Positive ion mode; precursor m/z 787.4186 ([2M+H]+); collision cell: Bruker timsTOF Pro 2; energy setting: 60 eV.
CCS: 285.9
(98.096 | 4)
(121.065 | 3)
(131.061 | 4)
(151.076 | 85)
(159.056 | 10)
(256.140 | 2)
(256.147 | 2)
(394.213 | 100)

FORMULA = C23H27N3O3
PRECURSOR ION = C46H55N6O6+
DIAGNOSTIC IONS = 121.065 = methoxybenzyl
SMILES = COc1ccc(CN(CC2CCC2)C(=O)Cc2c[nH]c3ncccc23)c(OC)c1
NAME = N-(cyclobutylmethyl)-N-[(2,4-dimethoxyphenyl)methyl]-2-{1H-pyrrolo[2,3-b]pyridin-3-yl}acetamide
